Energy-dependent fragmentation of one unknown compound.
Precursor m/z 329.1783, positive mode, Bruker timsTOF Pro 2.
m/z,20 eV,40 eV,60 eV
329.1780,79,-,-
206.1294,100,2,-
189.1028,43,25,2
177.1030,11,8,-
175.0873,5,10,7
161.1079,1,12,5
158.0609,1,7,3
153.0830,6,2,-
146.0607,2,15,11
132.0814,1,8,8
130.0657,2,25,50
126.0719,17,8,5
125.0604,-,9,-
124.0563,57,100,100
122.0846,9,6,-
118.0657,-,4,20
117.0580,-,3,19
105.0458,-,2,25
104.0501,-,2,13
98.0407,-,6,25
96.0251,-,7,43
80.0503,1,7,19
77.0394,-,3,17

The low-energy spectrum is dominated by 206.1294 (C11H16N3O+), the high-energy spectrum by 124.0563 (C7H7FN+).
Which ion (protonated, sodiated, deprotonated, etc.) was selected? [M+H]+. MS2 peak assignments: 206.1294 C11H16N3O+, 189.1028 C11H13N2O+, 177.1030 C10H13N2O+, 146.0607 C9H8NO+, 130.0657 C9H8N+, 126.0719 C7H9FN+, 124.0563 C7H7FN+, 118.0657 C8H8N+. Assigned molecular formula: C18H21FN4O. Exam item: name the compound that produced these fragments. (4S,5R)-4-({[1-(5-fluoropyridin-3-yl)ethyl]amino}methyl)-1-methyl-5-(pyridin-4-yl)pyrrolidin-2-one. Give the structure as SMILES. C(NC(C)c1cncc(F)c1)C1CC(=O)N(C)C1c1ccncc1.
